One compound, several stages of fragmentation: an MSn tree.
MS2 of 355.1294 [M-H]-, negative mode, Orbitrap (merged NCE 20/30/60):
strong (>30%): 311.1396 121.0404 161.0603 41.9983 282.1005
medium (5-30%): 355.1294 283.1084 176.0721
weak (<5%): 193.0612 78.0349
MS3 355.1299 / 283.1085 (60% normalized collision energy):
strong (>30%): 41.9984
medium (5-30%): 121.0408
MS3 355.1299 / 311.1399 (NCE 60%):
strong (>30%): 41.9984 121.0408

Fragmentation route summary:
C19H19N2O5-, minus C3H4O2 gives C16H15N2O3-
C19H19N2O5-, minus CO2 gives C18H19N2O3-
Q: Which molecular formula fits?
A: C19H20N2O5
Q: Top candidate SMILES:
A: CCOc1cc2c(cc1CNC(=O)c1cccc(C(=O)O)n1)OC(C)C2
